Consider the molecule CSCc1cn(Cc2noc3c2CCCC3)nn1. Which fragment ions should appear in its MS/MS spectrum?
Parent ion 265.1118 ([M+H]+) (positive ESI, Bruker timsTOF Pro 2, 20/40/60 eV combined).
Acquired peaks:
strong (>30%): 77.039 79.054 80.052 81.070 91.055 108.081 [C7H10N+] 136.076 [C8H10NO+] 149.084 [C7H9N4+] 190.110 265.112 [C12H17N4OS+]
medium (5-30%): 93.058 [C6H7N+] 93.070 121.073 133.077 148.076 161.108
